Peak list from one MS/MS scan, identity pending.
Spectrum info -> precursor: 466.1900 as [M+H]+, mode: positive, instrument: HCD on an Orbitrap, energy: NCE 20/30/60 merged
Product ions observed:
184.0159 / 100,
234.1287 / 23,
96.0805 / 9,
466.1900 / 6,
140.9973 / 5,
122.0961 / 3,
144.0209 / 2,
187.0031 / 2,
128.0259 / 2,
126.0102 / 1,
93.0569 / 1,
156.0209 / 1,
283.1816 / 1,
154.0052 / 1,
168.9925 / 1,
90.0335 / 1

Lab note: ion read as [M+H]+, so M = 466.1900 - 1.0073 = 465.1827 Da.
Taking C23H29ClFN3O4 from the 106 candidates at 5 ppm (-0.7 ppm error, RDBE 10).
Candidate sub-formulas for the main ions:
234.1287 C14H17FNO+, loss of C9H13ClN2O3
184.0159 C8H7ClNO2+, loss of C15H23FN2O2
96.0805 C6H10N+, loss of C17H20ClFN2O4
What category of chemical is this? Benzoic acids and derivatives
The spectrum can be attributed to cisapride, C23H29ClFN3O4, COc1cc(N)c(Cl)cc1C(=O)NC1CCN(CCCOc2ccc(F)cc2)CC1OC.
